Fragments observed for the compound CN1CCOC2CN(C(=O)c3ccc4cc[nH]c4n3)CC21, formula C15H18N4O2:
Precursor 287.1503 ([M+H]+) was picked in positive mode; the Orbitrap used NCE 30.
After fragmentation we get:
mz	relative abundance
163.0501	100
135.0552	28
145.0397	20
287.1505	12
126.0912	8
58.0651	6
76.0756	6
131.0854	5
